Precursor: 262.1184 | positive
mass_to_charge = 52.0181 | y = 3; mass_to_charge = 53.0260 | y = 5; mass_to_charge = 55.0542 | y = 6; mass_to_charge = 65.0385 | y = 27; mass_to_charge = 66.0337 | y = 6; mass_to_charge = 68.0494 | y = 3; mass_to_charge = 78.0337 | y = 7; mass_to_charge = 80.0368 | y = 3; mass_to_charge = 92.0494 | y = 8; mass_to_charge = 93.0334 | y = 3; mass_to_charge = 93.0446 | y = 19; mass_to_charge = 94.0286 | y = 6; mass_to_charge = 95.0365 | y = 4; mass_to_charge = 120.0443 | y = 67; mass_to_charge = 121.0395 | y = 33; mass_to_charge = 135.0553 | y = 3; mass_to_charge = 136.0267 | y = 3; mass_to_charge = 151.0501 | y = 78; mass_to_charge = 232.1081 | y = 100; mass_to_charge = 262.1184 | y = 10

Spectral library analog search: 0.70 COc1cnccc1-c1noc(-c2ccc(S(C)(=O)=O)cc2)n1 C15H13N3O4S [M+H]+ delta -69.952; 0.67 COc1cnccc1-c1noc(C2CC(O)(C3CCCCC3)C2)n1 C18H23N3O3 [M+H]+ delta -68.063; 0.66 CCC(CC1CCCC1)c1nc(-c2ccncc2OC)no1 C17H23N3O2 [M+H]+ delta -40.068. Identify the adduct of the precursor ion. [M+H]+. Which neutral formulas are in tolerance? C13H15N3O3 (-0.8 ppm), C10H19ClF3NO (+1.5 ppm), C8H16ClN7O (+2.4 ppm), C7H16N7O2P (+3.1 ppm), C8H15F4N3O2 (+4.2 ppm); 8 CHNOPSFCl formulas within 5 ppm. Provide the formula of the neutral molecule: C13H15N3O3. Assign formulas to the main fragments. 232.1081 C12H14N3O2+, 151.0501 C7H7N2O2+, 121.0395 C6H5N2O+, 120.0443 C7H6NO+, 65.0385 C5H5+. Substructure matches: methoxy; pyridine. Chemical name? 4-[5-(3-ethyloxetan-3-yl)-1,2,4-oxadiazol-3-yl]-3-methoxypyridine. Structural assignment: CCC1(c2nc(-c3ccncc3OC)no2)COC1. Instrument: Orbitrap ID-X, MSn scans merged into one pseudo-MS2. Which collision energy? stepped or merged NCE 20/30/40/60.
